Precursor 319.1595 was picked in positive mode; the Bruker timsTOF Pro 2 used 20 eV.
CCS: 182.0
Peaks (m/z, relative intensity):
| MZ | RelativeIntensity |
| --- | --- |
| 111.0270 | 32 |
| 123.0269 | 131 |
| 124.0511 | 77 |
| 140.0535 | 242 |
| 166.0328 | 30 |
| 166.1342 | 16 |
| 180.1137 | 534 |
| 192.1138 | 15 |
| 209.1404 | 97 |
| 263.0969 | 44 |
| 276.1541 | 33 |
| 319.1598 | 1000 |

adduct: [M+H]+
formula: C16H22N4OS
smiles: C(C)(CC)n1nc(NC(=O)N2CCc3sccc3C2)cc1C
